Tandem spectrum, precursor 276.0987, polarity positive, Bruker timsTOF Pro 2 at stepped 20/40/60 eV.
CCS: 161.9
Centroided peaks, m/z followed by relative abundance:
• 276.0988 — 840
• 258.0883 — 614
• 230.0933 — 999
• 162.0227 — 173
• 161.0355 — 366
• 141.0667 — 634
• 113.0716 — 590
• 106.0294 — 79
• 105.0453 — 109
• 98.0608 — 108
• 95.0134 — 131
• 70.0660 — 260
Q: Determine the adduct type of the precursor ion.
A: [M+H]+
Q: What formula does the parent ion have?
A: C13H14N3O4+
Q: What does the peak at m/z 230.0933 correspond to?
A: C12H12N3O2+
Q: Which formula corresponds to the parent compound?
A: C13H13N3O4
Q: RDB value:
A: 9
Q: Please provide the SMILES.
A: O=C(NC1CCCNC1=O)c1cc(-c2ccco2)on1
